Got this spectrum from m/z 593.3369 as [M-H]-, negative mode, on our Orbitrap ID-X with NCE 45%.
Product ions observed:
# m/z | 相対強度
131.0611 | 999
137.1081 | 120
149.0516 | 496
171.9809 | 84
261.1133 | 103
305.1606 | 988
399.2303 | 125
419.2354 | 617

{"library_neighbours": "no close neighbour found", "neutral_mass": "594.3442", "formula": "C31H43FN8O3", "fragments": "419.2354 C24H28FN6-, 399.2303 C24H27N6-, 261.1133 C16H13N4-, 137.1081 C8H13N2-, 131.0611 C8H7N2-", "smiles": "C1CCCCC1CNc1nc(NCc2ccc(F)cc2)nc(Nc2ccc(CC(=O)NCCOCCOCCN)cc2)n1", "name": "AP-III-a4"}
